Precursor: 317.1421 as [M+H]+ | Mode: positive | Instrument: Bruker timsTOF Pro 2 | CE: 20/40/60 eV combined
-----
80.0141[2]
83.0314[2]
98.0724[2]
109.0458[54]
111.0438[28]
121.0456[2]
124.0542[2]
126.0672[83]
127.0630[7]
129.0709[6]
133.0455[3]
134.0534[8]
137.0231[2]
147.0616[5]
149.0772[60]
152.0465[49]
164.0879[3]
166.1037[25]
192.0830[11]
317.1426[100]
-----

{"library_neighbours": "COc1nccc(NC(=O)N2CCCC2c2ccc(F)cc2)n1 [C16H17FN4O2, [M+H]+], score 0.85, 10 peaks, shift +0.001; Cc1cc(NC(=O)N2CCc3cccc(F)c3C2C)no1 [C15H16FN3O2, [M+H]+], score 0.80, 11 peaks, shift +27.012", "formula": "C16H17FN4O2", "fragments": "192.0830 C11H11FNO+; 166.1037 C10H13FN+; 152.0465 C6H6N3O2+; 149.0772 C10H10F+; 109.0458 C7H6F+", "diagnostic_ions": "109.0458 = fluorobenzyl", "smiles": "COc1ccc(NC(=O)N2CCCC2c2ccc(F)cc2)nn1"}
